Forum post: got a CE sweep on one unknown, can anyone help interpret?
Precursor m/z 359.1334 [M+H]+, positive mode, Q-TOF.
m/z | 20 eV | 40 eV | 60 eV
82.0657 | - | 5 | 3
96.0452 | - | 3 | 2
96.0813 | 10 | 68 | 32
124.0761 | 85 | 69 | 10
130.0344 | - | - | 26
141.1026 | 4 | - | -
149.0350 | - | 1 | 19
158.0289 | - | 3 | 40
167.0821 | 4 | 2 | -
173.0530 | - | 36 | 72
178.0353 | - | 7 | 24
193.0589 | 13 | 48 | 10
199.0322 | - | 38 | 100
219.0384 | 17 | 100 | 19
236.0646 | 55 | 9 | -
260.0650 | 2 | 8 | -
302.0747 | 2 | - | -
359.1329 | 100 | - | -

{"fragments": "236.0646 C8H9F3N3O2+, 219.0384 C8H6F3N2O2+, 193.0589 C7H8F3N2O+, 178.0353 C6H5F3N2O+, 158.0289 C6H4F2N2O+, 149.0350 C7H5N2O2+, 124.0761 C7H10NO+, 96.0813 C6H10N+", "formula": "C15H17F3N4O3", "smiles": "COc1cc(C(F)(F)F)ncc1NC(=O)NC1CC(=O)N(C2CC2)C1", "name": "3-(1-cyclopropyl-5-oxopyrrolidin-3-yl)-1-[4-methoxy-6-(trifluoromethyl)pyridin-3-yl]urea"}
